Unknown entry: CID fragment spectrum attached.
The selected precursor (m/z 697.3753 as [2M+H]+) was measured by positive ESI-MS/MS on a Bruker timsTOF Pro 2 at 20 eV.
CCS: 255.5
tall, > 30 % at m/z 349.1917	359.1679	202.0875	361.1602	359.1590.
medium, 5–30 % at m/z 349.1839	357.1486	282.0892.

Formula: C22H24N2O2
Smiles: O=C(C1CCCN1C(=O)c1ccccc1)N1CC(Cc2ccccc2)C1
